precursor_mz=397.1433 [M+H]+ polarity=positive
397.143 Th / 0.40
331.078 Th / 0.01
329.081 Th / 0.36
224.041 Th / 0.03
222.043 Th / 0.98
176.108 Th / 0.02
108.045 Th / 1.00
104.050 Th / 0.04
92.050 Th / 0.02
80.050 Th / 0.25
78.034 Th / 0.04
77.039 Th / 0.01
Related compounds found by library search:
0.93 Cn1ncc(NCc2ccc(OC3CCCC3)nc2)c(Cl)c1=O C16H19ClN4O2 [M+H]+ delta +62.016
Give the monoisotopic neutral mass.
396.1353
Which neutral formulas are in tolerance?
C21H21ClN4O2 (+1.8 ppm), C12H25N6O5PS (+3.9 ppm), C11H25ClN10S2 (-8.4 ppm); 160 CHNOPSFCl formulas within 10 ppm
Formula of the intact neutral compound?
C21H21ClN4O2
Rings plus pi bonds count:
13
Assigned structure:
O=c1c(Cl)c(NCc2cccnc2OC2CCCC2)cnn1-c1ccccc1
Which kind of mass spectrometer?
Bruker timsTOF Pro 2
Collision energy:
stepped 20/40/60 eV
Collision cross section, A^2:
194.4
